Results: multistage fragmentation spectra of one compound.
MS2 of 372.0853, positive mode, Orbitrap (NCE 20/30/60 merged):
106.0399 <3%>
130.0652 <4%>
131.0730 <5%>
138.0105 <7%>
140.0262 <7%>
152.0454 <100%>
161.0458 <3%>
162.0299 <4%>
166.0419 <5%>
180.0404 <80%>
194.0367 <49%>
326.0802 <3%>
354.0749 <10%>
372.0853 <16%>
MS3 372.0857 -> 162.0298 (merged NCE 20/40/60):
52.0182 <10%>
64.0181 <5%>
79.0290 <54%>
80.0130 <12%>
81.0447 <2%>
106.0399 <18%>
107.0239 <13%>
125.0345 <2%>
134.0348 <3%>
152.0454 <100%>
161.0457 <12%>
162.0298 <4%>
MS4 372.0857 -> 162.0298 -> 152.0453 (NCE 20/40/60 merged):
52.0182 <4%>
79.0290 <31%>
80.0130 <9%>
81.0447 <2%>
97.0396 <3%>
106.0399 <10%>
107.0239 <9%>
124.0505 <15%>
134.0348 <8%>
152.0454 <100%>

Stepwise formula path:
C17H15ClN5O3+ -(C10H11ClN2O)-> C7H4N3O2+
ADDUCT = [M+H]+
FORMULA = C17H14ClN5O3
SMILES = O=C(NC1CCN(c2cccc(Cl)c2)C1=O)c1ccc2[nH]c(=O)[nH]c2n1
